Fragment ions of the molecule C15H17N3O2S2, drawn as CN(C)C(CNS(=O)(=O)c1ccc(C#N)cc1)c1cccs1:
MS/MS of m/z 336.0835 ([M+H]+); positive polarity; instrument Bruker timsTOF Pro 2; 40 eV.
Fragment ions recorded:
80.0494	27
97.0108	42
99.0071	2
102.0339	22
124.0219	40
125.0297	100
126.0175	3
127.0253	5
130.0398	4
Ion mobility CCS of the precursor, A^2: 179.2
